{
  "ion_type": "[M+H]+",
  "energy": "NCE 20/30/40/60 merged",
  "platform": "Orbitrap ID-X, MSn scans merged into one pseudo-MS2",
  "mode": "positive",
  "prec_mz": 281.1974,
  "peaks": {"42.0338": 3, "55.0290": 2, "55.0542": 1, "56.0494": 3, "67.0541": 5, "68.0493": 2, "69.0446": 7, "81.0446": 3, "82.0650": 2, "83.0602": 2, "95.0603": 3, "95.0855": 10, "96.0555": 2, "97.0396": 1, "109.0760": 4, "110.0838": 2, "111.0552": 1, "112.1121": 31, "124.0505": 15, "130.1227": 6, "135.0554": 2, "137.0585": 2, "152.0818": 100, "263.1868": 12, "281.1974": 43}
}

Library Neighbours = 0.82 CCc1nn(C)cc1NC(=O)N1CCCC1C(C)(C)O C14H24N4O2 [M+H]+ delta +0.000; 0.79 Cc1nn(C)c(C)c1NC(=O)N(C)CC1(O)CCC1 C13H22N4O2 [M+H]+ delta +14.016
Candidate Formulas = C14H24N4O2 (+0.7 ppm), C11H25FN4O3 (-3.4 ppm), C9H25ClN8 (+3.8 ppm)
Formula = C14H24N4O2
Fragments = 152.0818 C7H10N3O+, 124.0505 C5H6N3O+, 112.1121 C7H14N+
Rdbe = 5
Groups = alcohol, urea, pyrazole
Smiles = CCc1nn(C)cc1NC(=O)NCC1(O)CCCCC1
